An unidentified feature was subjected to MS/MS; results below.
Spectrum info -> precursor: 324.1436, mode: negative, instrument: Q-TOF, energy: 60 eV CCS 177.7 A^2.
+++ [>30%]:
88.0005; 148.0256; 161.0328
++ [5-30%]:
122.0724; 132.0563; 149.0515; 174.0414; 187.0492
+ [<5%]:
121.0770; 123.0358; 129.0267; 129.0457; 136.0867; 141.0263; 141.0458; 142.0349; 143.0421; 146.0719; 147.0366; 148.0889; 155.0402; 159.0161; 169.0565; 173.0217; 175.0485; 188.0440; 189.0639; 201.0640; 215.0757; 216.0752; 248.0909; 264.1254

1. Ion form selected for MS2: [M-H]-
2. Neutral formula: C15H18F3N5
3. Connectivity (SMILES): n1c(C)cnc(C)c1N1CCCC(c2ncc(C(F)(F)F)[nH]2)C1
